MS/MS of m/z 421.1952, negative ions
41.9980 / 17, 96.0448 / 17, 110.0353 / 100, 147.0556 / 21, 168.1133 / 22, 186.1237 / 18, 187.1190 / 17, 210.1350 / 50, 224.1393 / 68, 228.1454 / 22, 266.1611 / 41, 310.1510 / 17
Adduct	[M-H]-
Candidate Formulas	C17H26N8O5 (-0.3 ppm), C23H32FO4P (+0.6 ppm), C22H28F2N2O4 (+1.8 ppm), C20H25F3N6O (-4.1 ppm), C22H28F6O (-4.6 ppm); 61 CHNOPSFCl formulas within 5 ppm
Formula	C17H26N8O5
Diagnostic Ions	41.9980 = cyanate
Class	Organic acids and derivatives > Carboxylic acids and derivatives
Np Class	Carbohydrates / Nucleosides / Pyrimidine nucleos(t)ides
Name	Blasticidin S
Smiles	CN(CCC(N)CC(=O)NC1C=CC(n2ccc(N)nc2=O)OC1C(=O)O)C(=N)N
Main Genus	Streptomyces
Instrument	Orbitrap ID-X
Collision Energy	NCE 30%
